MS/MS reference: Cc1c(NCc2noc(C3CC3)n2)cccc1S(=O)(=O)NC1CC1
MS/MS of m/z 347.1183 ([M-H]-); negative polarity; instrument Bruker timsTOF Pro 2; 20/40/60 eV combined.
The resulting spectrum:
strong (>30%): 237.0702 109.0411
medium (5-30%): 347.1191 182.0283 118.0654 181.0189 116.0500 120.0120
weak (<5%): 117.0583 180.0129 195.0227 163.0087 134.0604
